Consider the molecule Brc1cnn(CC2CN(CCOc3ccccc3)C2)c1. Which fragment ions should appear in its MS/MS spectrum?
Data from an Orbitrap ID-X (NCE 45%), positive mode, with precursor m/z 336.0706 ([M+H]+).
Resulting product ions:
MZ: 150.091 rel: 100 assignment: C9H12NO+
MZ: 56.049 rel: 76 assignment: C3H6N+
MZ: 121.065 rel: 31 assignment: C8H9O+
MZ: 44.049 rel: 22 assignment: C2H6N+
MZ: 201.002 rel: 17 assignment: C7H10BrN2+
MZ: 133.065 rel: 14 assignment: C9H9O+
MZ: 184.971 rel: 12 assignment: C6H6BrN2+
MZ: 57.057 rel: 11 assignment: C3H7N+
